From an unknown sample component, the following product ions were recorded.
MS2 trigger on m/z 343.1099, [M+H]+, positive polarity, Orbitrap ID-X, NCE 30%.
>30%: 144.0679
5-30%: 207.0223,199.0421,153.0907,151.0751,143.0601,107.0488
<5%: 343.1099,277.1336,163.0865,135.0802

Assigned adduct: [M+H]+. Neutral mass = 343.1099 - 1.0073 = 342.1026 Da.
formula_candidates=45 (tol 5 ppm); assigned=C18H18N2O3S; error=-3.5 ppm; rdbe=11
Product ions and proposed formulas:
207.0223 C9H7N2O2S+, loss of C9H12O
199.0421 C9H11O3S+, loss of C9H8N2
144.0679 C9H8N2+, loss of C9H11O3S
143.0601 C9H7N2+, loss of C9H12O3S
107.0488 C7H7O+, loss of C11H12N2O2S
Structural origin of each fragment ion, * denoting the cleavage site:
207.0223 *S(=O)(=O)Nc1cccc2cccnc12
199.0421 *S(=O)(=O)c1ccc(C)cc1OCC
144.0679 *Nc1cccc2cccnc12
143.0601 *Nc1cccc2cccnc12
Structure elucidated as CCOc1cc(C)ccc1S(=O)(=O)Nc1cccc2cccnc12; its formula is C18H18N2O3S.
